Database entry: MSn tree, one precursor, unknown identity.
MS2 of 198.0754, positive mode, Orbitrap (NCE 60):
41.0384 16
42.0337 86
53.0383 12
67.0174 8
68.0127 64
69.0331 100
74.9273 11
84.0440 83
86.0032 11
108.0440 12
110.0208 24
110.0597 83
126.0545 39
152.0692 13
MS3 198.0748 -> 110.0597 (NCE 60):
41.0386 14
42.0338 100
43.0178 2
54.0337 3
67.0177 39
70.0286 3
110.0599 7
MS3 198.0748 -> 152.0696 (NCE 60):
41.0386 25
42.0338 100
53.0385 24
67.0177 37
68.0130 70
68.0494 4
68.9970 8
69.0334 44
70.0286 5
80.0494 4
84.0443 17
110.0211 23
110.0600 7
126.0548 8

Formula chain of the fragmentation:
C9H12NO4+ -(C3H4O3)-> C6H8NO+
C9H12NO4+ -(CH2O2)-> C8H10NO2+
Adduct: [M+H]+
Formula: C9H11NO4
Smiles: Cc1cc(O)cc(=O)n1C(C)C(=O)O
